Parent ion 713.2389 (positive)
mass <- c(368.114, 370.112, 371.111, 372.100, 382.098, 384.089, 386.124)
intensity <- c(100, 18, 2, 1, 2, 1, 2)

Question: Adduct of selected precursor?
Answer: [2M+Na]+
Question: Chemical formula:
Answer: C18H20ClN3O2
Question: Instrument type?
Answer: Bruker timsTOF Pro 2
Question: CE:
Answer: 60 eV
Question: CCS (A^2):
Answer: 269.1
